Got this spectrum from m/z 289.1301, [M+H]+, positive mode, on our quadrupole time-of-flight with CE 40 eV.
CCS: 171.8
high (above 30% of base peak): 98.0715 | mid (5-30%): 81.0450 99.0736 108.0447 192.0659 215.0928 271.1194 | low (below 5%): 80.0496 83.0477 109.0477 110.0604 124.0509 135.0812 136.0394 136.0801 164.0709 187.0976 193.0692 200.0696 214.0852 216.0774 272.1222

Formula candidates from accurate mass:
C11H17FN4O4 (-1.9 ppm), C14H16N4O3 (+2.0 ppm), C9H17ClN8O (+5.0 ppm); 29 CHNOPSFCl formulas within 10 ppm
Proposed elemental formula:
C14H16N4O3
Which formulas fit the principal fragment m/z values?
271.1194 C14H15N4O2+, 215.0928 C11H11N4O+, 192.0659 C10H10NO3+, 187.0976 C10H11N4+, 108.0447 C6H6NO+, 98.0715 C4H8N3+, 81.0450 C4H5N2+, 80.0496 C5H6N+
What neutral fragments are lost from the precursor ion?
H2O (water) to 271.1194
Please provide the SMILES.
CCC(=O)Nc1ccc(O)c(C(=O)Nc2ccn(C)n2)c1
